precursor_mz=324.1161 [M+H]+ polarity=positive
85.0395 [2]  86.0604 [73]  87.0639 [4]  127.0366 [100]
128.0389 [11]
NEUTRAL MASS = 323.1081
CANDIDATE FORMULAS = C10H18F5N3OS (-0.8 ppm), C12H16F3N3O4 (-1.4 ppm), C15H15F2N3O3 (+2.1 ppm), C15H18ClF4N (+7.5 ppm), C8H20F3N5OS2 (+8.3 ppm); 55 CHNOPSFCl formulas within 10 ppm
FORMULA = C15H15F2N3O3
FRAGMENTS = 127.0366 C7H5F2+; 86.0604 C4H8NO+
SMILES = Cc1noc(C2COCCN2C(=O)Cc2ccc(F)cc2F)n1
INSTRUMENT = Bruker timsTOF Pro 2
COLLISION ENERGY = 40 eV
CCS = 167.1
